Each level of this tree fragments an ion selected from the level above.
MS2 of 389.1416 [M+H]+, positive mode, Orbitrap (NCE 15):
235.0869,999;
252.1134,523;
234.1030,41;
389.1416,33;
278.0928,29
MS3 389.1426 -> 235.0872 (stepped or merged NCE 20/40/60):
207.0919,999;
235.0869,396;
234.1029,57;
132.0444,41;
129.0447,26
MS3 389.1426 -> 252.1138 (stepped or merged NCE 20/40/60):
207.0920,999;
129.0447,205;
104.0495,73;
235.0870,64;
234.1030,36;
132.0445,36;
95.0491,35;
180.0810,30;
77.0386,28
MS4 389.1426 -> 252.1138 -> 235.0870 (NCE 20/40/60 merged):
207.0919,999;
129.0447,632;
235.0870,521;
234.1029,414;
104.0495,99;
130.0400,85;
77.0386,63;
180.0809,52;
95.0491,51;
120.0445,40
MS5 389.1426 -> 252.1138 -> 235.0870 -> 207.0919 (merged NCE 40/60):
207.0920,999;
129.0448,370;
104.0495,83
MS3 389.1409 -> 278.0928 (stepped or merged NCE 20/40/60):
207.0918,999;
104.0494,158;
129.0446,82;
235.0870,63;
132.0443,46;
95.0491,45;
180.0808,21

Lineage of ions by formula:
C22H18FN4O2+ -(C6H6FN)-> C16H12N3O2+
1. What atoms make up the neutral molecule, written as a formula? C22H17FN4O2
2. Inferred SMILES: c1ccc(F)c(NC(=O)NC2N=C(c3ccccc3)c3ccccc3NC2=O)c1
